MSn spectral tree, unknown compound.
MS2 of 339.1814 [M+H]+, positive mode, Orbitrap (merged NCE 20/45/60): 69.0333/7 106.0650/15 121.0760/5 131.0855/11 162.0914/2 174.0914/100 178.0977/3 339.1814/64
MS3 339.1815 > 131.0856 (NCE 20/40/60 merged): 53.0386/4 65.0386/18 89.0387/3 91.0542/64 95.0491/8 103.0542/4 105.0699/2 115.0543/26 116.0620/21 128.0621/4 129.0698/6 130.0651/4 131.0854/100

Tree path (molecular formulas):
C19H23N4O2+ -(C9H12N4O2)-> C10H11+
Q: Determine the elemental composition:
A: C19H22N4O2
Q: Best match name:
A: N-{[4-(2-oxopyrrolidin-1-yl)phenyl]methyl}-5H,6H,7H,8H-imidazo[1,5-a]pyridine-7-carboxamide
Q: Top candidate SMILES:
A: C(=O)(NCc1ccc(N2CCCC2=O)cc1)C1CCn2cncc2C1
